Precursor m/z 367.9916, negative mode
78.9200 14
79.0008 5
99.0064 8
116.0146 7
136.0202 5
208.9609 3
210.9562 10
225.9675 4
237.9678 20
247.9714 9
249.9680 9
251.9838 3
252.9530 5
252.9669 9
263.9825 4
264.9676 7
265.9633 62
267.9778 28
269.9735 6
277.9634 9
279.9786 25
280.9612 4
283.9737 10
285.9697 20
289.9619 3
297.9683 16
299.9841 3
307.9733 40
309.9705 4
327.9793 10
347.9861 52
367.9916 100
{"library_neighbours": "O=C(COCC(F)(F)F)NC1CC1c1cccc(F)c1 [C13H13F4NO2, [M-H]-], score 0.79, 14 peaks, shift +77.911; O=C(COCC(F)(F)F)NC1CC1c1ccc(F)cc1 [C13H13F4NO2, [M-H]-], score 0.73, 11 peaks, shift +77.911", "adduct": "[M-H]-", "formula": "C13H12BrF4NO2", "fragments": "347.9861 C13H10BrF3NO2-, 307.9733 C13H8BrFNO2-, 267.9778 C11H8BrFNO-, 237.9678 C10H6BrFN-, 78.9200 Br-", "groups": "amide; benzene ring; trifluoromethyl; aryl fluoride; aryl bromide", "smiles": "O=C(COCC(F)(F)F)NC1CC1c1ccc(Br)c(F)c1", "instrument": "Bruker timsTOF Pro 2", "collision_energy": "20 eV", "ccs": "172.8"}
